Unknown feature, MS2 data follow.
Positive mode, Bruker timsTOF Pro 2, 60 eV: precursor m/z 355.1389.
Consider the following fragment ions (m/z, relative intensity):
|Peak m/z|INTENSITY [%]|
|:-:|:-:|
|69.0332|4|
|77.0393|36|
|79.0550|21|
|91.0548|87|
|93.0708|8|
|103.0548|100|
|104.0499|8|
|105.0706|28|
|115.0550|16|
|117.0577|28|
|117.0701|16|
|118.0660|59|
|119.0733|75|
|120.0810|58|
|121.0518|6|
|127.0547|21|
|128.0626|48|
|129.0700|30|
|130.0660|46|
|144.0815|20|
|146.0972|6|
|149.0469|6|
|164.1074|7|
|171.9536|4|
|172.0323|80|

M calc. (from [M+H]+): 355.1389 - 1.0073 = 354.1316 Da
There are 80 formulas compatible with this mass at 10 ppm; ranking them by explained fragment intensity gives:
C18H18N4O4 -3.3 ppm, 100%
C16H17F3N4O2 +3.6 ppm, 100%
C14H14N10O2 +4.2 ppm, 100%
Candidates C16H17F3N4O2 and C18H18N4O4 share identical fragment coverage; final call C16H17F3N4O2 (+3.6 ppm, RDBE 9).
Consistent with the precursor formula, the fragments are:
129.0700 C10H9+, loss of C6H9F3N4O2
127.0547 C10H7+, loss of C6H11F3N4O2
120.0810 C8H10N+, loss of C8H8F3N3O2
117.0701 C9H9+, loss of C7H9F3N4O2
103.0548 C8H7+, loss of C8H11F3N4O2
The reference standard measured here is N-[1-methyl-3-(trifluoromethyl)-1H-pyrazol-4-yl]-2-phenylmorpholine-4-carboxamide, C16H17F3N4O2, Cn1cc(NC(=O)N2CCOC(c3ccccc3)C2)c(C(F)(F)F)n1.
